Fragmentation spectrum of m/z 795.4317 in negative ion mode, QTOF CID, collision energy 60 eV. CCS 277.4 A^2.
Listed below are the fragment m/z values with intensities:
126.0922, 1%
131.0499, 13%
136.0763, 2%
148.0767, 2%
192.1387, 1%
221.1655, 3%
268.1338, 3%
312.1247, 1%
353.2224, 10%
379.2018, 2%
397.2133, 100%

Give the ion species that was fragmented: [2M-H]-. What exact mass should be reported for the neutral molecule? 398.2206. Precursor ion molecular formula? C46H59N4O8-. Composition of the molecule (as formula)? C23H30N2O4. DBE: 10. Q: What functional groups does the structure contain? carboxylic acid, amide, benzene ring, piperidine. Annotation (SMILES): O=C(O)c1ccccc1CCC(=O)N1CCC2(CC1)CC2C(=O)N1CCCCC1. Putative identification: 2-{3-oxo-3-[1-(piperidine-1-carbonyl)-6-azaspiro[2.5]octan-6-yl]propyl}benzoic acid.
